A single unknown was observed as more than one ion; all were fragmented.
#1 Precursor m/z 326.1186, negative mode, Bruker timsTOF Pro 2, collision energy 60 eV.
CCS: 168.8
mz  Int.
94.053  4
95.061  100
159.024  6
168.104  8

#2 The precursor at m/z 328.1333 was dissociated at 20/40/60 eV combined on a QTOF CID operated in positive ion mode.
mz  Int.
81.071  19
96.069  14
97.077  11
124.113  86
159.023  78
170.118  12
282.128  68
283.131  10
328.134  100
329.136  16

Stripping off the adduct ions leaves 327.1259 from 326.1186 as [M-H]-; 327.1260 from 328.1333 as [M+H]+.
1. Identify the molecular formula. C14H21N3O4S
2. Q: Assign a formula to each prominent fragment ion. from the [M-H]- precursor, 168.104 C9H14NO2-, 95.061 C5H7N2-, 94.053 C5H6N2-
3. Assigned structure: Cc1n[nH]c(C)c1S(=O)(=O)N1C(C(=O)O)CC2CCCCC21
4. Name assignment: 1-[(3,5-dimethyl-1H-pyrazol-4-yl)sulfonyl]-octahydro-1H-indole-2-carboxylic acid
